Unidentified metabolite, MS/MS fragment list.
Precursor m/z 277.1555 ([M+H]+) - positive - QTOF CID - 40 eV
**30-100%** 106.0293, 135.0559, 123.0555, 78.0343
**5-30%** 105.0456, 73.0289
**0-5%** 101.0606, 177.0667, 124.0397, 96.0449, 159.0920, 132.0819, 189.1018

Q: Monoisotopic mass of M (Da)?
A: 276.1474
Q: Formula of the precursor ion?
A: C15H21N2O3+
Q: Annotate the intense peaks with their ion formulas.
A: 135.0559 C7H7N2O+; 123.0555 C6H7N2O+; 106.0293 C6H4NO+
Q: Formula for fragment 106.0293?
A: C6H4NO+
Q: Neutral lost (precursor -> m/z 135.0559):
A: C8H14O2
Q: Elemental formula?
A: C15H20N2O3
Q: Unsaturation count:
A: 7
Q: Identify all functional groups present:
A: ester; amide; pyridine
Q: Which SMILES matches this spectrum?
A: CCOC(=O)CCN(CC1CC1)C(=O)c1ccccn1
